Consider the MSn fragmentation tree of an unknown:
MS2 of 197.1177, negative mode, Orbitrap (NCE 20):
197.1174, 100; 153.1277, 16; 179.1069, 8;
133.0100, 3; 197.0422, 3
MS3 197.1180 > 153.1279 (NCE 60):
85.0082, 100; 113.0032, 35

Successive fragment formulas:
C11H17O3- -(CO2)-> C10H17O-
1. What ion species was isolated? [M-H]-
2. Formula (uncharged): C11H18O3
3. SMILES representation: O=C(O)C1CC(O)(C2CCCCC2)C1
